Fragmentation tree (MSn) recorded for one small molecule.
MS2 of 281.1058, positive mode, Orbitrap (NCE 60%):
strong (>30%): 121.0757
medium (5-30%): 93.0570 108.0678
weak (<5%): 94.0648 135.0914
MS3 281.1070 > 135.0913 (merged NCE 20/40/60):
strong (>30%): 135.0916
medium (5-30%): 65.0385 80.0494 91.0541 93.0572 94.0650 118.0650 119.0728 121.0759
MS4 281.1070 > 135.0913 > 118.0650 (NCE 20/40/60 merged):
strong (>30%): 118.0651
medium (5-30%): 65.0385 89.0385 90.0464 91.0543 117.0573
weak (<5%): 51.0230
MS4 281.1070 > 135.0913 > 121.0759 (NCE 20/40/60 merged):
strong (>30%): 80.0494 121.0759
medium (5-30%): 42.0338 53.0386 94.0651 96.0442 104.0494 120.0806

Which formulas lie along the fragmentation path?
C12H17N4O2S+ -(C4H6N2O2S)-> C8H11N2+ -(H3N)-> C8H8N+
C12H17N4O2S+ -(C4H6N2O2S)-> C8H11N2+ -(CH2)-> C7H9N2+
Which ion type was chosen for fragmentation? [M+H]+. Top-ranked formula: C12H16N4O2S. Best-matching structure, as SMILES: CCN(c1cccnc1C)S(=O)(=O)c1ccnn1C.
